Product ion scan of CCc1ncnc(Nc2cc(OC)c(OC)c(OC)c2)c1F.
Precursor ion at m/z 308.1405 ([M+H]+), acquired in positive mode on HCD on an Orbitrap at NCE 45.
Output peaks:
strong (>30%): 247.111 262.098 [C13H13FN3O2+] 278.093 [C13H13FN3O3+] 292.109 [C14H15FN3O3+] 308.140 [C15H19FN3O3+]
medium (5-30%): 186.102 218.072 [C11H9FN3O+] 218.109 [C12H13FN3+] 219.116 [C12H14FN3+] 232.088 [C12H11FN3O+] 246.103 [C13H13FN3O+] 250.098 [C12H13FN3O2+] 264.114 [C13H15FN3O2+] 274.098 [C14H13FN3O2+] 275.104 276.080
